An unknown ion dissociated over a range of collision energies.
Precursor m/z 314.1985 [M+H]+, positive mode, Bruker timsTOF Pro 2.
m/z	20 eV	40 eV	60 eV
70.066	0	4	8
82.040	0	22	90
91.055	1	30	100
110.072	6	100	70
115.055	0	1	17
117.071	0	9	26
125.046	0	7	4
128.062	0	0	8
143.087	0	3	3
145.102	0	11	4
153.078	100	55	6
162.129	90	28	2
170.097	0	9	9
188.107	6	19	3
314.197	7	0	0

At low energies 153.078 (C6H9N4O+) dominates the spectrum; 91.055 (C7H7+) does so at high energies.
Main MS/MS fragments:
188.107 C12H14NO+, 162.129 C11H16N+, 153.078 C6H9N4O+, 145.102 C11H13+, 117.071 C9H9+, 115.055 C9H7+, 110.072 C5H8N3+, 91.055 C7H7+
Anyone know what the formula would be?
C17H23N5O
In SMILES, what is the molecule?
CCn1ncnc1CNC(=O)N1CCCC(c2ccccc2)C1
